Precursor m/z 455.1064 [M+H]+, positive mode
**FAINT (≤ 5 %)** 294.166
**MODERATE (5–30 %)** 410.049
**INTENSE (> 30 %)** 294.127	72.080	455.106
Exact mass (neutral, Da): 454.0997
Formula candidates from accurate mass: C16H29Cl2FO7S (-0.8 ppm), C20H24Cl2N4O2S (-1.3 ppm), C16H19N6O8P (-2.4 ppm); 185 CHNOPSFCl formulas within 5 ppm
State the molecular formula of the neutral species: C20H24Cl2N4O2S
Deduced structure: c1c(NC(=O)CSc2nc(=O)n(CCN(C)C)c3c2CCCC3)ccc(Cl)c1Cl
Instrument: Orbitrap ID-X
Collision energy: NCE 15%
